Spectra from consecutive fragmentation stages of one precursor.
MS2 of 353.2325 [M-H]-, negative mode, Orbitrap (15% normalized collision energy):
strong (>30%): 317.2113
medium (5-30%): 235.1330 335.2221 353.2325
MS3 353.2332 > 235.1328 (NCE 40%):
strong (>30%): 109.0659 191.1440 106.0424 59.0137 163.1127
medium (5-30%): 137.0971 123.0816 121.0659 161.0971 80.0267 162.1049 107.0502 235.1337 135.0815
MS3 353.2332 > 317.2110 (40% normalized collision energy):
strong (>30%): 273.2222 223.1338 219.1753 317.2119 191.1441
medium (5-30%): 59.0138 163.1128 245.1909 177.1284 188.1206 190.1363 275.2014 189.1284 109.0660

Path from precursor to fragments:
C20H33O5- -(C6H14O2)-> C14H19O3-
C20H33O5- -(H4O2)-> C20H29O3-
FORMULA: C20H34O5
CLASS: Lipids and lipid-like molecules / Fatty Acyls
SMILES: O=C1CC(O)C(C=CC(O)CCCCC)C1CCCCCCC(=O)O
NAME: alprostadil
